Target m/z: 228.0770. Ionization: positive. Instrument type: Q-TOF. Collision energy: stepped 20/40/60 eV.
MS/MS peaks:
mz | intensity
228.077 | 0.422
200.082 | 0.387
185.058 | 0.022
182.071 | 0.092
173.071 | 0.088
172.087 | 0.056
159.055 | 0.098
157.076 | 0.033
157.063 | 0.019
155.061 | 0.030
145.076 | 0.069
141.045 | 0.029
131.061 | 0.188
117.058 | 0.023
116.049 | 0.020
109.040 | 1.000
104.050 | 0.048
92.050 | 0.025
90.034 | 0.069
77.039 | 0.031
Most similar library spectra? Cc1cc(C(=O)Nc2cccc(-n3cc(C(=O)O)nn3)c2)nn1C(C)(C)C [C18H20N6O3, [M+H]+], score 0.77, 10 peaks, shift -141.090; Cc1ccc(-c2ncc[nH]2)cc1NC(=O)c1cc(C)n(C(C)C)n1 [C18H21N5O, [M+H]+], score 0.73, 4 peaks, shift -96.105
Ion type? [M+H-CH3OH]+
Which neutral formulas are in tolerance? C13H13N3O3 (+1.0 ppm), C6H19ClN5O2P (-2.1 ppm), C12H18ClNO3 (-6.1 ppm); 21 CHNOPSFCl formulas within 10 ppm
What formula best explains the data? C13H13N3O3
Fragment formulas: 200.082 C11H10N3O+, 182.071 C11H8N3+, 172.087 C10H10N3+, 109.040 C5H5N2O+, 90.034 C6H4N+
Notable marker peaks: 77.039 = phenyl
What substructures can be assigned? ester; amide; methoxy; benzene ring; pyrazole
In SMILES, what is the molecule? COC(=O)c1cccc(NC(=O)c2cc(C)n[nH]2)c1
